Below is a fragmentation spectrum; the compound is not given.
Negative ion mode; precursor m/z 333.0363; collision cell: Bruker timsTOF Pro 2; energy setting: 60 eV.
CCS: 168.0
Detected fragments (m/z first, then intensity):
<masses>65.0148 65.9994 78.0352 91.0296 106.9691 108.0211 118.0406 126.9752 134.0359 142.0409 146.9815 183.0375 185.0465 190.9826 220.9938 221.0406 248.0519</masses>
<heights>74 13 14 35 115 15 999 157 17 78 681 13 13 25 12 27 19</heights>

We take [M-H]-, so the intact neutral weighs 333.0363 + 1.0073 = 334.0436 Da.
Taking C15H9ClF2N4O from the 114 candidates at 10 ppm (+0.8 ppm error, RDBE 12).
The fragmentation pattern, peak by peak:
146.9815 C6H2ClF2-, loss of C9H6N4O
142.0409 C8H4N3-, loss of C7H4ClF2NO
126.9752 C6HClF-, loss of C9H7FN4O
65.0148 C3HN2-, loss of C12H7ClF2N2O
So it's O=C(Nc1ccnn1-c1ccncc1)c1ccc(F)c(Cl)c1F, which fits C15H9ClF2N4O.
